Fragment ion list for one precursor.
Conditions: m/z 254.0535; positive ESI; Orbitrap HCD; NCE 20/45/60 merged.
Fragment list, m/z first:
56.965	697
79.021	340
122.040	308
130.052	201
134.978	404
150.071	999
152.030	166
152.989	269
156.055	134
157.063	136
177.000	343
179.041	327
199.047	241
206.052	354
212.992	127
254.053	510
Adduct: [M+H-H2O]+
Determine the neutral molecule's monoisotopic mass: 271.0569
Proposed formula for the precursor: C11H7F3N3O+
What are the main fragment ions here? 206.052 C10H6F2N3+; 157.063 C9H7N3+; 156.055 C9H6N3+
What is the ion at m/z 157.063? C9H7N3+
Which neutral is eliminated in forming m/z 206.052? CHFO
Empirical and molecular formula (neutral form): C11H8F3N3O2
Compute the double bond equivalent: 8
Detected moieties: carboxylic acid, pyrazole, pyrimidine, trifluoromethyl
Can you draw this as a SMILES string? O=C(O)c1cnn2c(C(F)(F)F)cc(C3CC3)nc12
